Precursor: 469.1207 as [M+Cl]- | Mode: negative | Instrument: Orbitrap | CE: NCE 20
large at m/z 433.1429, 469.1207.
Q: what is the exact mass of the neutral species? 434.1521
Which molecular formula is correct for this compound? C21H24ClFN4O3
Identify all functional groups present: amide, tertiary amine, urea, benzene ring, piperazine, aryl fluoride, aryl chloride
What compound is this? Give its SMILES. CC1CN(Cc2ccc(F)cc2)CCN1C(=O)COc1ccc(Cl)cc1NC(N)=O
